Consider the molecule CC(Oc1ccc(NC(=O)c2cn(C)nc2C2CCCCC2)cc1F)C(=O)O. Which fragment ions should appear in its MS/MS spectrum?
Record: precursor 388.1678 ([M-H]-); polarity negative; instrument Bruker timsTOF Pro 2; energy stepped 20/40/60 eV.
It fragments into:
s above 30% of base peak	316.1479 [C17H19FN3O2-]
m 5-30%	317.0924, 125.0281 [C6H4FNO-], 340.1688, 368.1634 [C20H22N3O4-], 388.1696 [C20H23FN3O4-]
w below 5%	281.1179, 296.1419, 295.1333
Ion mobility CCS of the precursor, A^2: 196.6
